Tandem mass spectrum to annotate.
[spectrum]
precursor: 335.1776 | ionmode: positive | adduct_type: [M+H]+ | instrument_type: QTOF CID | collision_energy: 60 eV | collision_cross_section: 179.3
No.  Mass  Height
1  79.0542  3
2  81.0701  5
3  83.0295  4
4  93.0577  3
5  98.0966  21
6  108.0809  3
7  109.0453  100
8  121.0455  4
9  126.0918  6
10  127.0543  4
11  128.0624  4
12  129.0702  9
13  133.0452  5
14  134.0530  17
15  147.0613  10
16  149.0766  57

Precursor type [M+H]+; M(neutral) = 335.1776 - 1.0073 = 334.1703 Da.
Elemental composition C18H23FN2O3 (+3.2 ppm, RDBE 8), picked from 40 formulas within 10 ppm.
Going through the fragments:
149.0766 C10H10F+, loss of C8H14N2O3
147.0613 C10H8F+, loss of C8H16N2O3
134.0530 C9H7F+, loss of C9H17N2O3
109.0453 C7H6F+, loss of C11H18N2O3; fluorobenzyl
98.0966 C6H12N+, loss of C12H12FNO3
Spectrum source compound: N1(C(=O)NC2CCCc3c(F)cccc32)CCC(C(=O)O)C(C)C1, C18H23FN2O3.
